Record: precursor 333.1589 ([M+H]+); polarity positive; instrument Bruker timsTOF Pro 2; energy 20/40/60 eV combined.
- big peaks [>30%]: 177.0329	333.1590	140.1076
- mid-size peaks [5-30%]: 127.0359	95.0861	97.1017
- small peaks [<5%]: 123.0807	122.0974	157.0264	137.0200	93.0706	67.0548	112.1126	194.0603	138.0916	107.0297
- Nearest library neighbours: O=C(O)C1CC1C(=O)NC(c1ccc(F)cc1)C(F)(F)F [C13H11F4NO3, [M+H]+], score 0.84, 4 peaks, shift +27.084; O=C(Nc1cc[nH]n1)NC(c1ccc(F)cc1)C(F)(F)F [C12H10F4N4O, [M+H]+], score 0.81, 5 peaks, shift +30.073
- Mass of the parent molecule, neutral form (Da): 332.1512
- What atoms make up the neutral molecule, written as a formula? C16H20F4N2O
- Which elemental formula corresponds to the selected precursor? C16H21F4N2O+
- Fragment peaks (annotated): 140.1076 C8H14NO+, 127.0359 C7H5F2+, 123.0807 C8H11O+, 97.1017 C7H13+, 95.0861 C7H11+
- Propose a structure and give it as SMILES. NC(=O)C1CCC(CNCc2ccc(F)c(C(F)(F)F)c2)CC1
